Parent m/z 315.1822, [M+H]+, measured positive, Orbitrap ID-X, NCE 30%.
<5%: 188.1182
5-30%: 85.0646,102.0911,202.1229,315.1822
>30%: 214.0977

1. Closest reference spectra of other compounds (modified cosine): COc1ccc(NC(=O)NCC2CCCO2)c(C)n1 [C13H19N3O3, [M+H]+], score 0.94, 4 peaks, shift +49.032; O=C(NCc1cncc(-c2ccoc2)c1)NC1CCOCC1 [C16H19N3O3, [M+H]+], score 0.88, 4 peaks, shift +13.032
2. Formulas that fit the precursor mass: C10H22N10S (-0.1 ppm), C17H22N4O2 (+2.1 ppm), C15H27N2O3P (-3.2 ppm), C17H30OS2 (+3.6 ppm), C9H26N6O4S (+4.1 ppm); 14 CHNOPSFCl formulas within 5 ppm
3. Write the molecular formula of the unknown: C17H22N4O2
4. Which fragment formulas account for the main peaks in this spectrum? 214.0977 C12H12N3O+; 188.1182 C11H14N3+; 102.0911 C5H12NO+; 85.0646 C5H9O+
5. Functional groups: urea, benzene ring, pyrazole
6. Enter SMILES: Cc1nn(-c2ccccc2)c(C)c1NC(=O)NCC1CCCO1
